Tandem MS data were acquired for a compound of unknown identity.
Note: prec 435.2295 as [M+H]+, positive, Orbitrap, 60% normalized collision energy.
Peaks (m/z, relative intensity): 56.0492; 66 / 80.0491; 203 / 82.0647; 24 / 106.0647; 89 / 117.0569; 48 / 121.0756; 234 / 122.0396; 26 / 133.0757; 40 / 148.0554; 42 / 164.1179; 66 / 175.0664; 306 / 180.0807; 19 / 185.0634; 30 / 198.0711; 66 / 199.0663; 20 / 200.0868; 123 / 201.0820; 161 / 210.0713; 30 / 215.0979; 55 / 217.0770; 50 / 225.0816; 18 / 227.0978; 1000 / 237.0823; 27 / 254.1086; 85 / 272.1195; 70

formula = C24H27FN6O
smiles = O=C(c1cnn(-c2cccc(F)c2)c1C1CCNCC1)N1CCN(c2ccccn2)CC1
name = 1-[1-(3-FLUOROPHENYL)-5-(PIPERIDIN-4-YL)-1H-PYRAZOLE-4-CARBONYL]-4-(PYRIDIN-2-YL)PIPERAZINE
